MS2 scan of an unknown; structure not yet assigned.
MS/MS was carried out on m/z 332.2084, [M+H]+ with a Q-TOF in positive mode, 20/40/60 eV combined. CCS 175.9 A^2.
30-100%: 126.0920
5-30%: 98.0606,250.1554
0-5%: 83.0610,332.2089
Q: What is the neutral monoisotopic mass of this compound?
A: 331.2008
Q: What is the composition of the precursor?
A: C17H26N5O2+
Q: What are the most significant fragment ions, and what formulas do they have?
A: 250.1554 C13H20N3O2+; 126.0920 C7H12NO+; 98.0606 C5H8NO+
Q: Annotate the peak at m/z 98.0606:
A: C5H8NO+
Q: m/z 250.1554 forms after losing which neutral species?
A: C4H6N2
Q: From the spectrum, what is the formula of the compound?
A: C17H25N5O2
Q: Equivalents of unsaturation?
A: 8
Q: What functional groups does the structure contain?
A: amide, tertiary amine, morpholine, imidazole
Q: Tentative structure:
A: CCN1CCOC(CNC(=O)Cc2ccc[nH]2)C1c1nccn1C
Q: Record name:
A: N-{[(2S,3S)-4-ethyl-3-(1-methyl-1H-imidazol-2-yl)morpholin-2-yl]methyl}-2-(1H-pyrrol-2-yl)acetamide
